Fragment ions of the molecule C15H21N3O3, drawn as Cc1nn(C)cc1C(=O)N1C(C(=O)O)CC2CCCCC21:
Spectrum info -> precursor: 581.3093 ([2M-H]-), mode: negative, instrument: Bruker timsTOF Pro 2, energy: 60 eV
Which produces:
1) 95.0609 (0.30) C5H7N2-
2) 138.0674 (0.03) C6H8N3O-
3) 150.0912 (0.03) C9H12NO-
4) 205.1349 (0.16) C12H17N2O-
5) 246.1607 (1.00) C14H20N3O-
6) 272.1410 (0.20) C15H18N3O2-
7) 290.1511 (0.87) C15H20N3O3-
CCS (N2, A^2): 238.1
